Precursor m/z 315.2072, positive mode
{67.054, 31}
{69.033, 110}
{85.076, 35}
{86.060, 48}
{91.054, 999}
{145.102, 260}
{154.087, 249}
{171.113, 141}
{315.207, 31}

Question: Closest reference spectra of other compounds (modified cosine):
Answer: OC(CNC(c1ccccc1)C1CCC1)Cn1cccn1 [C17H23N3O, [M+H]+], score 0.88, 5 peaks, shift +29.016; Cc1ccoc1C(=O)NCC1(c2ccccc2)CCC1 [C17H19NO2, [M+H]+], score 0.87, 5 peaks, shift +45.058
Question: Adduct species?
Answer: [M+H]+
Question: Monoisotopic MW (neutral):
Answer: 314.1994
Question: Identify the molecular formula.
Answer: C19H26N2O2
Question: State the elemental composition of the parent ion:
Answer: C19H27N2O2+
Question: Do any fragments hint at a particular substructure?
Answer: 91.054 = benzyl/tropylium
Question: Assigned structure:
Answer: O=C(CCCNC(=O)C1CC1)NC(c1ccccc1)C1CCC1
Question: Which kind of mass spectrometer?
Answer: Bruker timsTOF Pro 2
Question: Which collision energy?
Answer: stepped 20/40/60 eV
Question: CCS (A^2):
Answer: 183.5
